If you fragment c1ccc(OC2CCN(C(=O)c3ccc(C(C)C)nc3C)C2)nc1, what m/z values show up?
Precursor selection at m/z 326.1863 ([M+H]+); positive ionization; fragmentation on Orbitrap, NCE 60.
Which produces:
MEDIUM [5-30%]: 91.054, 93.070, 96.044 [C5H6NO+], 117.070 [C9H9+] | TALL [>30%]: 107.085, 119.073 [C8H9N+], 134.096 [C9H12N+], 162.091 [C10H12NO+]
